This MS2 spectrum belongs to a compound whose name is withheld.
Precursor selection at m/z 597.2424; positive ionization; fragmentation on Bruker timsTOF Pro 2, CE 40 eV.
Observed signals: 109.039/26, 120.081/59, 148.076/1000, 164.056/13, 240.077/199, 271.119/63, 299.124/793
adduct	[2M+H]+
neutral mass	298.1178
precursor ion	C28H29N12O4+
fragments	299.124 C14H15N6O2+; 148.076 C9H10NO+; 120.081 C8H10N+
formula	C14H14N6O2
rdbe	11
groups	amide, benzene ring, pyrazole
smiles	CNC(=O)c1ccc(Cn2nnc3c(cnn3C)c2=O)cc1
